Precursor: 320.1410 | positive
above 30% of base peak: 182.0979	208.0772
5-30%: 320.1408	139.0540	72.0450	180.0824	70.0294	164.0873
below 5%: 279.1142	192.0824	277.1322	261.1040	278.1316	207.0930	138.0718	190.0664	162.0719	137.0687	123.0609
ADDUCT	[M+H]+
NEUTRAL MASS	319.1332
CANDIDATE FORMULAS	C18H22ClNO2 (-0.6 ppm), C16H18FN3O3 (+1.6 ppm), C13H19F2N3O4 (-2.0 ppm), C9H15F2N9O2 (+6.4 ppm), C9H23FN3O6P (+9.0 ppm); 44 CHNOPSFCl formulas within 10 ppm
FORMULA	C16H18FN3O3
FRAGMENTS	208.0772 C11H11FNO2+; 182.0979 C10H13FNO+; 72.0450 C3H6NO+
SMILES	Cc1noc(C)c1NC(=O)N1CCOC(c2ccccc2F)C1
INSTRUMENT	Bruker timsTOF Pro 2
COLLISION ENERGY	20 eV
CCS	176.3
